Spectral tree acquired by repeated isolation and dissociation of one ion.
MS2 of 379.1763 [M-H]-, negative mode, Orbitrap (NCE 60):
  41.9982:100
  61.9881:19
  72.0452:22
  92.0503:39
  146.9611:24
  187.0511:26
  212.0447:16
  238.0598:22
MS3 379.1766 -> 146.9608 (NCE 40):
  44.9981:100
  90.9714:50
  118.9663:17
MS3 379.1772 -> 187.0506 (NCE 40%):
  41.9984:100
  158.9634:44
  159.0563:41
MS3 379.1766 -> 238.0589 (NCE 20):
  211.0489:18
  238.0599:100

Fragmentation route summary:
C21H23N4O3- -(C11H16N2O)-> C10H7N2O2-
- Neutral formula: C21H24N4O3
- Annotation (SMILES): CCC(=O)N1CCCN(C(=O)c2cccc(NC(=O)c3cccnc3)c2)CC1
